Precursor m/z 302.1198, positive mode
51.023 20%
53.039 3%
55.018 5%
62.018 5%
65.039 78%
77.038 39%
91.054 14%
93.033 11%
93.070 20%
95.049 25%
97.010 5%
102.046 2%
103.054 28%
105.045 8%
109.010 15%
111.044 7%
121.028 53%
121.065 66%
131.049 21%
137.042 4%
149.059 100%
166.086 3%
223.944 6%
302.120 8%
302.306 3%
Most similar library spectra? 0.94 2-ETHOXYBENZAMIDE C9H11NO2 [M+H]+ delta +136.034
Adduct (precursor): [M+H]+
Which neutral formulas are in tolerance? C9H15N7O5 (-3.1 ppm), C17H19NO2S (-3.7 ppm), C8H21FN5O2PS (-4.1 ppm), C14H21Cl2N3 (+4.2 ppm); 22 CHNOPSFCl formulas within 5 ppm
Identify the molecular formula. C17H19NO2S
Signature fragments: 77.038 = phenyl
Proposed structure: C(=O)(NCC1(c2cccs2)CC1)c1ccccc1OCC
Instrument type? Orbitrap ID-X, MSn scans merged into one pseudo-MS2
CE: stepped or merged NCE 20/30/40/60
